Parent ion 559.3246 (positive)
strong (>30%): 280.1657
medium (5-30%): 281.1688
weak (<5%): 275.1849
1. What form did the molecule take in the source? [2M+H]+
2. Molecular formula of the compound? C14H21N3O3
3. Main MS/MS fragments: 280.1657 C14H22N3O3+
4. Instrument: Bruker timsTOF Pro 2
5. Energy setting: 20 eV
6. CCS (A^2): 227.2
